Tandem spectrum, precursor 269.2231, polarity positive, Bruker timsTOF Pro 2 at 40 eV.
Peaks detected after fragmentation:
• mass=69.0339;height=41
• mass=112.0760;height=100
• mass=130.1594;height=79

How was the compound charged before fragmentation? [M+H]+. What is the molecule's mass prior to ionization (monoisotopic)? 268.2151. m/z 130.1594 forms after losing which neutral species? C7H9NO2. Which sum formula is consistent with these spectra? C15H28N2O2. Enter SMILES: CCCCN(CCCC)C(=O)C1CC(C)CC(=O)N1.
